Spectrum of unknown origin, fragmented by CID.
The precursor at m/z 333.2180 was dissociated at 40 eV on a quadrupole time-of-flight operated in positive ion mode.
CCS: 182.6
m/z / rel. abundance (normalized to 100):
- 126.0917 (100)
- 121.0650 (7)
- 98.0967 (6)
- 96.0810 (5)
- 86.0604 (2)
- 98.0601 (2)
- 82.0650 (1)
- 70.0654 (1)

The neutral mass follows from [M+H]+ as 333.2180 - 1.0073 = 332.2107 Da.
Taking C19H28N2O3 from the 19 candidates at 10 ppm (+2.2 ppm error, RDBE 7).
How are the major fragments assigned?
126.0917 C7H12NO+, loss of C12H17NO2
121.0650 C8H9O+, loss of C11H20N2O2
98.0967 C6H12N+, loss of C13H17NO3
96.0810 C6H10N+, loss of C13H19NO3
Interpreted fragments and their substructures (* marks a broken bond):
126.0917 *C1(N2CCOCC2)CC1
Hit: 1-(morpholin-4-yl)-N-{2-[4-(propan-2-yloxy)phenyl]ethyl}cyclopropane-1-carboxamide, C19H28N2O3, CC(C)Oc1ccc(CCNC(=O)C2(N3CCOCC3)CC2)cc1
